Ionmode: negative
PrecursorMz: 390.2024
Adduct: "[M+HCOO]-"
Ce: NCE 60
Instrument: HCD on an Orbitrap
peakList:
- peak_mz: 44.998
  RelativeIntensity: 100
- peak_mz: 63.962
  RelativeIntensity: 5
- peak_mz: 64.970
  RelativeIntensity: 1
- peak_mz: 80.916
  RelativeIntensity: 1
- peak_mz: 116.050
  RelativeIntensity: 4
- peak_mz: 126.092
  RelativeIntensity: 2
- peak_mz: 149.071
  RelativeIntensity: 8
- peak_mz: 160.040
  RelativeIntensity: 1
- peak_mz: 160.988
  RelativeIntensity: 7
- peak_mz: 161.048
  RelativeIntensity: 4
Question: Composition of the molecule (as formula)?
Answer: C19H27N3O3
Question: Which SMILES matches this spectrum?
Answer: Cc1cnc2c(c1)N(C(=O)CC(C)NC(=O)C1CCCCC1)CCO2
